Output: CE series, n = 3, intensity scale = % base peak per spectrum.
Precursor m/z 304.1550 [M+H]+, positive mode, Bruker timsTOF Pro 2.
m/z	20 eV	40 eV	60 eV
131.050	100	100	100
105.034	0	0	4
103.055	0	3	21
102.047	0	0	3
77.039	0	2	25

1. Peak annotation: 131.050 C9H7O+; 103.055 C8H7+; 77.039 C6H5+
2. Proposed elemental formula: C17H21NO4
3. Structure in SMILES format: O=C(O)C(CNCc1cc2ccccc2o1)C1CCOCC1
4. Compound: 3-{[(1-benzofuran-2-yl)methyl]amino}-2-(oxan-4-yl)propanoic acid
